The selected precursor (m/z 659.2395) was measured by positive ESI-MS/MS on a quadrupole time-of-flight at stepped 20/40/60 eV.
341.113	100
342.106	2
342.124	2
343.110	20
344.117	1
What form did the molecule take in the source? [2M+Na]+. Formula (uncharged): C16H19ClN4O. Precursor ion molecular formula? C32H38Cl2N8NaO2+. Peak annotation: 341.113 C16H19ClN4NaO+.
